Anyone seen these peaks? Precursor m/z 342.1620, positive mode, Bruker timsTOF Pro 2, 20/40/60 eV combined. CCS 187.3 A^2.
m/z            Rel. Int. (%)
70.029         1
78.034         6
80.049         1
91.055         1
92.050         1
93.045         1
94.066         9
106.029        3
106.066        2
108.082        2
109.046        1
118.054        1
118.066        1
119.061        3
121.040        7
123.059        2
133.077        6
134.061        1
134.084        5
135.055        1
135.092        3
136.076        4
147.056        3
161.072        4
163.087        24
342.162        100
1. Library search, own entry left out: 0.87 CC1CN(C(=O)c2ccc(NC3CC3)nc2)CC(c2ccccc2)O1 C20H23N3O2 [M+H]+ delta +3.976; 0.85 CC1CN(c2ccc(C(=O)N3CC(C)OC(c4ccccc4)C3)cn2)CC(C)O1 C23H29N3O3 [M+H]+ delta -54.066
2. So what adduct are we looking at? [M+H]+
3. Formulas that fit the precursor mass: C19H20FN3O2 (+2.3 ppm), C11H27N5O3S2 (-2.4 ppm), C14H29ClNO4P (+7.2 ppm), C16H24FN3O2S (-7.6 ppm); 45 CHNOPSFCl formulas within 10 ppm
4. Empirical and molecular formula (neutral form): C19H20FN3O2
5. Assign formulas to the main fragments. 134.084 C8H10N2+; 78.034 C5H4N+
6. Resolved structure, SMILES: O=C(c1ccc(NC2CC2)nc1)N1CCOC(c2ccc(F)cc2)C1
